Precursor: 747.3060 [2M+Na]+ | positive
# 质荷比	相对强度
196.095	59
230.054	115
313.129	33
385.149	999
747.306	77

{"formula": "C17H22N4O5", "precursor_ion": "C34H44N8NaO10+", "fragments": "385.149 C17H22N4NaO5+, 196.095 C8H15NNaO3+", "smiles": "Cc1[nH]c2ccnn2c(=O)c1CC(=O)N(CCC(=O)O)CC1CCCO1", "instrument": "Bruker timsTOF Pro 2", "collision_energy": "stepped 20/40/60 eV", "ccs": "256.0"}
